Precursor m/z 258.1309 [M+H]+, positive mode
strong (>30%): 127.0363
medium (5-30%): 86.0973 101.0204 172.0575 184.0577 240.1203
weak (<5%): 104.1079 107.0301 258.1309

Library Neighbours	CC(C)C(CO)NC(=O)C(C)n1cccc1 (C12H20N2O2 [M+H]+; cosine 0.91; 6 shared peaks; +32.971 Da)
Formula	C13H17F2NO2
Rdbe	5
Name	2-(2,4-difluorophenyl)-N-(2-hydroxy-3-methylbutyl)acetamide
Smiles	CC(C)C(O)CNC(=O)Cc1ccc(F)cc1F
Instrument	Bruker timsTOF Pro 2
Collision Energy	stepped 20/40/60 eV
